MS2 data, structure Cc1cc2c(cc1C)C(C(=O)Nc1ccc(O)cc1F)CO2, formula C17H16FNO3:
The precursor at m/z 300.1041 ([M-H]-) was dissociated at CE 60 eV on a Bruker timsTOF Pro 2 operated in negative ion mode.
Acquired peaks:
125.0277 / 999 [C6H4FNO-]; 104.0138 / 417 [C6H2NO-]; 76.0192 / 238 [C5H2N-]; 152.0151 / 182 [C7H3FNO2-]; 105.0225 / 108 [C6H3NO-]; 78.0345 / 81 [C5H4N-]; 136.0200 / 73 [C7H3FNO-]; 90.0346 / 66 [C6H4N-]
